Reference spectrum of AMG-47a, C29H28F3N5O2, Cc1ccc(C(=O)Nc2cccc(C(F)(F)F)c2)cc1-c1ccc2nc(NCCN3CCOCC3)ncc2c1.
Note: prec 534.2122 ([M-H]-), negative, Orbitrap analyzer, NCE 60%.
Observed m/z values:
- major, over 30%: 160.0380 [C7H5F3N-]; 186.0171 [C8H3F3NO-]; 433.1271
- moderate, 5 to 30%: 166.0110 [C8H2F2NO-]; 205.1594; 206.1628; 233.0959; 378.0974; 404.1003; 534.2106 [C29H27F3N5O2-]
- minor, up to 5%: 146.0048 [C8HFNO-]; 207.1668; 405.1089; 419.1105; 434.1293
